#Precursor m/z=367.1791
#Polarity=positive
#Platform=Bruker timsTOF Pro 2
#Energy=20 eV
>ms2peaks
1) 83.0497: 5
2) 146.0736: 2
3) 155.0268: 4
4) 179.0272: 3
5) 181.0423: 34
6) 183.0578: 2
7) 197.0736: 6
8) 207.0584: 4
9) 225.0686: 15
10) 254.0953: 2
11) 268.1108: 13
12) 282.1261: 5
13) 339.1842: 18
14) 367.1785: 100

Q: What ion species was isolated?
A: [M+H]+
Q: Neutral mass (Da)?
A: 366.1710
Q: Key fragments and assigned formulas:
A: 339.1842 C18H28ClN2O2+; 282.1261 C15H21ClNO2+; 268.1108 C14H19ClNO2+; 225.0686 C12H14ClO2+; 207.0584 C12H12ClO+; 197.0736 C11H14ClO+; 181.0423 C10H10ClO+; 83.0497 C5H7O+
Q: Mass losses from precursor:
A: CO (carbon monoxide) to 339.1842
Q: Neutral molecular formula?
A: C19H27ClN2O3
Q: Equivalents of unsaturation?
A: 7
Q: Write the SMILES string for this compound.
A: C(c1cc(Cl)ccc1OCC1CCCO1)N1CCCN(CC)C(=O)C1
